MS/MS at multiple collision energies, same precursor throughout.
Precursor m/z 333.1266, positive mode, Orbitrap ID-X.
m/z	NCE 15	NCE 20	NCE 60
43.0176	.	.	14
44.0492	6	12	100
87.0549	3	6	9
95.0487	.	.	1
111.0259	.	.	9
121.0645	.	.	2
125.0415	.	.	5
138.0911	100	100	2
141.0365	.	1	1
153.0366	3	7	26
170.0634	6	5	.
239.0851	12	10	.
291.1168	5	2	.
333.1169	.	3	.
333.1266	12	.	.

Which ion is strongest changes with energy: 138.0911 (C8H12NO+) at the low end, 44.0492 (C2H6N+) at the high end.
Precursor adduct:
[M+H]+
Give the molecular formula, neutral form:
C17H20N2O3S
Which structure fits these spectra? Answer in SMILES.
CC(=O)c1ccc(CCNC(=O)NCCOc2ccccc2)s1
